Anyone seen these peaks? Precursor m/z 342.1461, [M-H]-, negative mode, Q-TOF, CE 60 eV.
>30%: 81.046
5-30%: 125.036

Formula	C18H21N3O4
Smiles	Cn1ncc(C(=O)O)c1C(=O)N1CCOC(CCc2ccccc2)C1
